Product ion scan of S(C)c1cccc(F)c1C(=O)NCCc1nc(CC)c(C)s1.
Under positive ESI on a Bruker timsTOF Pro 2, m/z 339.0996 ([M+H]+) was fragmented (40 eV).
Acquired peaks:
139.046 48 C7H9NS+
141.017 59 C7H6FS+
154.069 999 C8H12NS+
169.012 477 C8H6FOS+
CCS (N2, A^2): 176.4
